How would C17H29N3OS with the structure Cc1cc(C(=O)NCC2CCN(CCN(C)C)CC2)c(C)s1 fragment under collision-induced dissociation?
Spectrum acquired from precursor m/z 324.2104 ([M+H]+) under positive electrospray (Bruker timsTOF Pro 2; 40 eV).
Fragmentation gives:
139.0215 100 C7H7OS+
279.1535 33 C15H23N2OS+
72.0812 5 C4H10N+
124.1125 3 C8H14N+
236.1112 3 C13H18NOS+
111.0268 3 C6H7S+
